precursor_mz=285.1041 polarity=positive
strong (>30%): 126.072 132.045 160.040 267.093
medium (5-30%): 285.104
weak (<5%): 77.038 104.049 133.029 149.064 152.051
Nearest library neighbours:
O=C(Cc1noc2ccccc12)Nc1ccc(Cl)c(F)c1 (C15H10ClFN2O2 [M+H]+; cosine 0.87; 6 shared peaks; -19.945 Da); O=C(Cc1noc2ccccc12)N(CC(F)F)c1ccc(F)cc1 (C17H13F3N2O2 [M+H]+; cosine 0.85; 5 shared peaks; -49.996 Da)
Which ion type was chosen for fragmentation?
[M+H]+
Monoisotopic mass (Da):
284.0961
Formula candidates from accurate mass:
C11H16F4N2S (-0.7 ppm), C16H13FN2O2 (+2.5 ppm), C15H18ClFO2 (-3.9 ppm), C12H19ClF2O3 (-7.9 ppm), C11H16N4O3S (+8.8 ppm); 30 CHNOPSFCl formulas within 10 ppm
Give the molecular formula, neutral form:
C16H13FN2O2
Which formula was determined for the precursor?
C16H14FN2O2+
Neutral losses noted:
H2O (water) to 267.093
Rings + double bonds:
11
Chemical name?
2-(1,2-benzoxazol-3-yl)-N-(3-fluoro-4-methylphenyl)acetamide
Any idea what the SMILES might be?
Cc1ccc(NC(=O)Cc2noc3ccccc23)cc1F
MS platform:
Bruker timsTOF Pro 2
Collision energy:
20 eV
CCS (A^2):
165.6
